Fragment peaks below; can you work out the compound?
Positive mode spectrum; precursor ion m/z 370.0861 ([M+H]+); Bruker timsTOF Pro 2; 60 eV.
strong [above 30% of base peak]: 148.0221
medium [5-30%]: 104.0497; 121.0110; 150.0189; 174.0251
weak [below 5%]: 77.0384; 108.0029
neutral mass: 369.0783
precursor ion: C18H16N3O4S+
fragments: 148.0221 C8H6NS+
formula: C18H15N3O4S
rdbe: 13
name: ethyl 3-[(1,3-benzothiazol-2-yl)methyl]-6-methyl-4-oxo-3H,4H-furo[2,3-d]pyrimidine-5-carboxylate
smiles: c1ccc2nc(Cn3cnc4oc(C)c(C(=O)OCC)c4c3=O)sc2c1
